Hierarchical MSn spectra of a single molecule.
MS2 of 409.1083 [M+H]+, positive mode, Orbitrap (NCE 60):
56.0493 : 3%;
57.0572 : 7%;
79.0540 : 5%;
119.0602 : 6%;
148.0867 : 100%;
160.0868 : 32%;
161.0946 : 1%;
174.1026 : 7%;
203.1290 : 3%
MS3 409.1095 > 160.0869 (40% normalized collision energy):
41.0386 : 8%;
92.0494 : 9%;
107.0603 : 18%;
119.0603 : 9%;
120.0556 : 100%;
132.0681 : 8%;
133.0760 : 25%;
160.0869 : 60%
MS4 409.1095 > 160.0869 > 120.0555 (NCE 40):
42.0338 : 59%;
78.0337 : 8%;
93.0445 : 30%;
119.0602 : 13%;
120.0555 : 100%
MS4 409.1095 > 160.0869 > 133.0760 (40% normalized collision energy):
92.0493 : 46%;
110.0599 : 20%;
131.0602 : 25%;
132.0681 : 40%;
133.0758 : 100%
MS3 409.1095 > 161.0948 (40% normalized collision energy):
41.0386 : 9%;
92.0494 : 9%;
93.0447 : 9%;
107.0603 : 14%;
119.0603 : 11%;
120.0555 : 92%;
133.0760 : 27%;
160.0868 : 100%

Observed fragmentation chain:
C18H22ClN4O3S+ -(C9H12ClNO3S)-> C9H10N3+ -(C3H4)-> C6H6N3+
C18H22ClN4O3S+ -(C9H12ClNO3S)-> C9H10N3+ -(CHN)-> C8H9N2+
C18H22ClN4O3S+ -(C9H11ClNO3S)-> C9H11N3+
formula	C18H21ClN4O3S
smiles	COc1ccc(S(=O)(=O)N(C)C2CN(c3ccc(C4CC4)nn3)C2)cc1Cl
